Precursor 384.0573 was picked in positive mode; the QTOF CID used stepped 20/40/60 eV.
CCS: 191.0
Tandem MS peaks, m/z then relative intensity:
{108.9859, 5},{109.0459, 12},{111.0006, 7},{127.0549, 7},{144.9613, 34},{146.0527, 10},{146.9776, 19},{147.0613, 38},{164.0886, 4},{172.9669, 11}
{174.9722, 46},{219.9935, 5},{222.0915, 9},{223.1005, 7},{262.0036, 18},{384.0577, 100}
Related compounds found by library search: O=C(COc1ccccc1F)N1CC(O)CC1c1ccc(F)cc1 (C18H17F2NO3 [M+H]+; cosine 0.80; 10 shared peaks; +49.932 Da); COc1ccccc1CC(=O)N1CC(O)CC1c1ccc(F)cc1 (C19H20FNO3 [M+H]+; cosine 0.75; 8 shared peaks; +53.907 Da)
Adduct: [M+H]+
Which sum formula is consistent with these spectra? C18H16Cl2FNO3
Annotate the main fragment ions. 262.0036 C10H10Cl2NO3+, 223.1005 C12H14FNO2+, 147.0613 C10H8F+, 146.0527 C10H7F+, 109.0459 C7H6F+
Which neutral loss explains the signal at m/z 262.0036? C8H7F
Report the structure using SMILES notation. O=C(COc1ccc(Cl)c(Cl)c1)N1CC(O)CC1c1cccc(F)c1
